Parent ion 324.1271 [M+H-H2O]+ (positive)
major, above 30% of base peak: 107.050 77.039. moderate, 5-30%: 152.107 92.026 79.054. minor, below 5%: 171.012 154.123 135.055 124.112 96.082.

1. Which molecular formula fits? C16H23NO5S
2. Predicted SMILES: O=S(=O)(c1cccc(OC)c1)N1CCCCC1CCCC(=O)O
3. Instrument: Bruker timsTOF Pro 2
4. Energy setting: 40 eV
5. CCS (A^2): 171.9
